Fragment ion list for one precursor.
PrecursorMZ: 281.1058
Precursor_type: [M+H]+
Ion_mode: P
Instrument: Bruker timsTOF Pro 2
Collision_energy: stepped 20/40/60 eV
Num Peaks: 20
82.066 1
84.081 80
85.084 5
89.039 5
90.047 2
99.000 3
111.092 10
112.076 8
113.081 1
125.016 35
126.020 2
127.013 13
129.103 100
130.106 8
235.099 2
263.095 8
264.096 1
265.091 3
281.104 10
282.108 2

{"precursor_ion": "C14H18ClN2O2+", "formula": "C14H17ClN2O2", "rdbe": "7", "smiles": "CC1CCNC(=O)C1NC(=O)Cc1cccc(Cl)c1"}
